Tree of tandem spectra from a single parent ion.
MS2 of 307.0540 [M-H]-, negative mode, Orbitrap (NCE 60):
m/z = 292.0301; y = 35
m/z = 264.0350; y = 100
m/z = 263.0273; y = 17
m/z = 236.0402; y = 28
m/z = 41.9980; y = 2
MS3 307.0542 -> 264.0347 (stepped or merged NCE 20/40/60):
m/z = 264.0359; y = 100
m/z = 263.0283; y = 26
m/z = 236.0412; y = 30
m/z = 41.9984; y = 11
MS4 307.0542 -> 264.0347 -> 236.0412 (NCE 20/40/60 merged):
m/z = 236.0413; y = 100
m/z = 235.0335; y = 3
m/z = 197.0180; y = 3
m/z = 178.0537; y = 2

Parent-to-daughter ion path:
C17H11N2O2S- -(C2H3O)-> C15H8N2OS- -(CO)-> C14H8N2S-
- So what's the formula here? C17H12N2O2S
- Name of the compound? 6-(3-methoxyphenyl)-2-oxo-4-(2-thienyl)-1,2-dihydro-3-pyridinecarbonitrile
- What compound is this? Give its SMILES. COc1cccc(-c2cc(-c3cccs3)c(C#N)c(=O)[nH]2)c1
